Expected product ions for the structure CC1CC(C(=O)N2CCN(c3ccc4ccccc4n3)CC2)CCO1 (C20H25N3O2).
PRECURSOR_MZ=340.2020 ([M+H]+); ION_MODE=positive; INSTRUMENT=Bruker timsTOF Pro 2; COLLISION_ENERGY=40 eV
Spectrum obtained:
strong (>30%): 171.0923 [C11H11N2+] 197.1081 [C13H13N2+] 214.1345 [C13H16N3+]
medium (5-30%): 81.0700 [C6H9+] 127.0762 [C7H11O2+] 145.0770 [C9H9N2+] 170.1180 [C9H16NO2+] 212.1178 [C13H14N3+]
CCS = 184.5
